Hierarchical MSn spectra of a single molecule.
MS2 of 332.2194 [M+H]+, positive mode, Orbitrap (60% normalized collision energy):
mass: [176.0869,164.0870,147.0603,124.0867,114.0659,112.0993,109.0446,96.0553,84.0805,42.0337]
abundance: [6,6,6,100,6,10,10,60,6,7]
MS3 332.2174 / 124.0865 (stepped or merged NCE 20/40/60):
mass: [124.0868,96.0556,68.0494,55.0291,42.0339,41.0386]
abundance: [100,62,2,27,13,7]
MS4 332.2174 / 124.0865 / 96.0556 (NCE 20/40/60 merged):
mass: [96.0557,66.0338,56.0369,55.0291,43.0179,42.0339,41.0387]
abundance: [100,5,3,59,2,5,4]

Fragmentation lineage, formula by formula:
C16H26N7O+, minus C10H16N4O gives C6H10N3+, minus C2H4 gives C4H6N3+
1. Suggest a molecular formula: C16H25N7O
2. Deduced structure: CCn1nc(C)c(CNCC2CCC(c3nc(C4CC4)n[nH]3)O2)n1
